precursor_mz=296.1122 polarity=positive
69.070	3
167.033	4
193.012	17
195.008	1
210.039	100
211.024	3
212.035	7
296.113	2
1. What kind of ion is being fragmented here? [M+H]+
2. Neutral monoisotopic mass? 295.1042
3. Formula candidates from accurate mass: C8H18FN7S2 (0.0 ppm), C8H18N5O5P (+1.2 ppm), C15H18FNO2S (+2.4 ppm), C7H17ClF3N5O2 (+8.9 ppm), C15H15F2NO3 (+9.9 ppm); 30 CHNOPSFCl formulas within 10 ppm
4. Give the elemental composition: C15H18FNO2S
5. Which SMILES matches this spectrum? Cc1c(C(=O)NC(C)(C)CCO)sc2cccc(F)c12
6. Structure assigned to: 4-fluoro-N-(4-hydroxy-2-methylbutan-2-yl)-3-methyl-1-benzothiophene-2-carboxamide
7. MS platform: Bruker timsTOF Pro 2
8. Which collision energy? 20 eV
9. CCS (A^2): 166.0
